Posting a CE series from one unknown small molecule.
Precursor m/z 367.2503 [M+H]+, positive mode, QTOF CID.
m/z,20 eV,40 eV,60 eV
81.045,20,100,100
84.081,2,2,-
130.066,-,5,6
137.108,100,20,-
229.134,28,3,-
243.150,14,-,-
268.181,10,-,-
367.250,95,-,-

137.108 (C8H13N2+) rules the low-energy spectrum, and 81.045 (C4H5N2+) rules the high-energy one.
What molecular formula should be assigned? C22H30N4O. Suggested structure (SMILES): CC(C)(C)n1cc(CN2Cc3ccccc3CC2C(=O)N2CCCC2)cn1. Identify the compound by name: 2-[(1-tert-butyl-1H-pyrazol-4-yl)methyl]-3-(pyrrolidine-1-carbonyl)-1,2,3,4-tetrahydroisoquinoline.
